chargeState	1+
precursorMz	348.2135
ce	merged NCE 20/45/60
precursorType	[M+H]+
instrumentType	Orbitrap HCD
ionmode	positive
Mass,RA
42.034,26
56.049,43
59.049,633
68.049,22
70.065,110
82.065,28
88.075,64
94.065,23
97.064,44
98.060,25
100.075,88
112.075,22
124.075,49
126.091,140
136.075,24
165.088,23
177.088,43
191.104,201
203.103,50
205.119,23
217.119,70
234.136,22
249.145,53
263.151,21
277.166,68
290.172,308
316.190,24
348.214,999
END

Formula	C16H25N7O2
Smiles	COCCn1c(-c2ccnn2C)nnc1N1CCN2CCOCC2C1
